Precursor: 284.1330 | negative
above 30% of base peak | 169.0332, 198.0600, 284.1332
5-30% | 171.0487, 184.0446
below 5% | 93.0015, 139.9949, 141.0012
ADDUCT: [M-H]-
NEUTRAL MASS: 285.1399
FORMULA: C14H23NO3S
PRECURSOR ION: C14H22NO3S-
FRAGMENTS: 198.0600 C9H12NO2S-; 184.0446 C8H10NO2S-; 171.0487 C8H11O2S-; 169.0332 C8H9O2S-
RDBE: 4
GROUPS: sulfone; alcohol; aniline nitrogen; benzene ring
NAME: 1-{[4-(ethanesulfonyl)phenyl]amino}-2,3-dimethylbutan-2-ol
SMILES: CCS(=O)(=O)c1ccc(NCC(C)(O)C(C)C)cc1
INSTRUMENT: Bruker timsTOF Pro 2
COLLISION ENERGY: 20 eV
CCS: 171.6
